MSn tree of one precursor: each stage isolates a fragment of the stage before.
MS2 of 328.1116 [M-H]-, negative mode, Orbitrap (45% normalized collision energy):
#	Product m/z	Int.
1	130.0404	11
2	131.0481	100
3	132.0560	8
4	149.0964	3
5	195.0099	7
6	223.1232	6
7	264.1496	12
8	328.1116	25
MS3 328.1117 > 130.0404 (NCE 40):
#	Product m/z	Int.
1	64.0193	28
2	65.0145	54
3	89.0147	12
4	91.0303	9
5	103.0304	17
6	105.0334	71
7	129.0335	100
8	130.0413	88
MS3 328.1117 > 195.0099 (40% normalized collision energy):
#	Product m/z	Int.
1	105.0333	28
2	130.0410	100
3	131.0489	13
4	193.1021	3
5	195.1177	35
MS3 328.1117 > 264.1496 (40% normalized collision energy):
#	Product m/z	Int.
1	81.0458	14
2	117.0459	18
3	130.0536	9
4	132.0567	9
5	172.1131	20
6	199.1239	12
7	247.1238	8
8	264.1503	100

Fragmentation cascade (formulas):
C17H18N3O2S- -(C10H14O2S)-> C7H4N3-
C17H18N3O2S- -(C10H13)-> C7H5N3O2S-
Assigned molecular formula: C17H19N3O2S. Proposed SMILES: c1(NS(=O)(=O)c2c(C)c(C)cc(C)c2C)ccn2nccc2c1.
